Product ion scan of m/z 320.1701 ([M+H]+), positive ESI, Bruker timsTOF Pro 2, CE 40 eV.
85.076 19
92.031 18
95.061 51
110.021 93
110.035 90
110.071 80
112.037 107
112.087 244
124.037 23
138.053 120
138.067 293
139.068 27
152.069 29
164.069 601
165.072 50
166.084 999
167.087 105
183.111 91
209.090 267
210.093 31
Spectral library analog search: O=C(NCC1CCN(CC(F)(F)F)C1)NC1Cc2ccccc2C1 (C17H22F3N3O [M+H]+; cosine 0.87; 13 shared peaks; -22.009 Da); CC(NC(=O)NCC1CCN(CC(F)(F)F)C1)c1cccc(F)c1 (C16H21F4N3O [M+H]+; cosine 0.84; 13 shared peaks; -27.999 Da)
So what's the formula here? C13H20F3N5O
Give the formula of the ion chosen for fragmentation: C13H21F3N5O+
Formula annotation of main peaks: 209.090 C8H12F3N2O+; 166.084 C7H11F3N+; 164.069 C7H9F3N+; 138.067 C6H8N3O+; 138.053 C5H7F3N+; 112.087 C5H10N3+; 112.037 C3H5F3N+; 110.021 C3H3F3N+
Give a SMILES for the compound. N(CC1CCN(CC(F)(F)F)C1)C(=O)Nc1cnn(CC)c1
